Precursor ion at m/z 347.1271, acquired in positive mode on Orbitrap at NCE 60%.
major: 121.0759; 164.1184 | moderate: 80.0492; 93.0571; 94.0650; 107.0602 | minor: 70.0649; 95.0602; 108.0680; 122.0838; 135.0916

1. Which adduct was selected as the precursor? [M+H]+
2. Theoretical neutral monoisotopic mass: 346.1197
3. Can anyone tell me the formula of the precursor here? C17H20ClN4O2+
4. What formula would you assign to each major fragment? 164.1184 C9H14N3+; 121.0759 C7H9N2+; 107.0602 C6H7N2+; 93.0571 C6H7N+; 80.0492 C5H6N+
5. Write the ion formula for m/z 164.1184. C9H14N3+
6. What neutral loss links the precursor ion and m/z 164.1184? C8H6ClNO2
7. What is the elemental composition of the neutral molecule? C17H19ClN4O2
8. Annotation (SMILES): COc1cc(NC(=O)N2CCN(c3ccncc3)CC2)ccc1Cl
